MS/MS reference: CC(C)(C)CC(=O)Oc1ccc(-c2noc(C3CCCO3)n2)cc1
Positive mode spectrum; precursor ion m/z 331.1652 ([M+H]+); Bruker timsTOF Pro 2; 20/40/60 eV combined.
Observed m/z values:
71.0491 | 100 / 93.0333 | 2 / 135.0557 | 20 / 233.1289 | 19
CCS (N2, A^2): 190.9
